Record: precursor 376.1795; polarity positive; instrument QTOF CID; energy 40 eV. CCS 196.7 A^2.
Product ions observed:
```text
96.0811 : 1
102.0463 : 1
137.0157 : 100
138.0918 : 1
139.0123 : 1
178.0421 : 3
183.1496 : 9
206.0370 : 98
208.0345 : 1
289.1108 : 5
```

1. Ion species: [M+H]+
2. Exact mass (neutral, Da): 375.1714
3. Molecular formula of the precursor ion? C20H27ClN3O2+
4. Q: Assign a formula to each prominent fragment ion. 289.1108 C16H18ClN2O+, 206.0370 C11H9ClNO+, 183.1496 C10H19N2O+, 178.0421 C10H9ClN+
5. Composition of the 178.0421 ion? C10H9ClN+
6. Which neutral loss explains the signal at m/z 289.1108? C4H9NO
7. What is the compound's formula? C20H26ClN3O2
8. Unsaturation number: 9
9. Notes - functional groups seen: amide; tertiary amine; benzene ring; piperidine; aryl chloride
10. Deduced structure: C(C(=O)NCC)C1CCCCN1Cc1nc(C)c(-c2ccc(Cl)cc2)o1
